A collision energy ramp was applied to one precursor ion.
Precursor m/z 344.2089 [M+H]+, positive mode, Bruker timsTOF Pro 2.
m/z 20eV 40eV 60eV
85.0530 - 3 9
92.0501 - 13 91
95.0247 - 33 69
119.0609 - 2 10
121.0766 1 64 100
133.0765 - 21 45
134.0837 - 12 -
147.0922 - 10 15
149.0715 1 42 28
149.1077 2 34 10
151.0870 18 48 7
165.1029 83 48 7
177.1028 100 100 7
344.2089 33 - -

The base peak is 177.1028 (C10H13N2O+) when the collision energy is low and 121.0766 (C7H9N2+) when it is high.
Fragments: 177.1028 C10H13N2O+; 165.1029 C9H13N2O+; 151.0870 C8H11N2O+; 149.1077 C9H13N2+; 149.0715 C8H9N2O+; 147.0922 C9H11N2+; 134.0837 C8H10N2+; 133.0765 C8H9N2+
Formula: C18H25N5O2
Smiles: C(C)(C)Cn1cc(C(=O)NCc2cccnc2N2CCOCC2)cn1
Name: 1-(2-methylpropyl)-N-{[2-(morpholin-4-yl)pyridin-3-yl]methyl}-1H-pyrazole-4-carboxamide
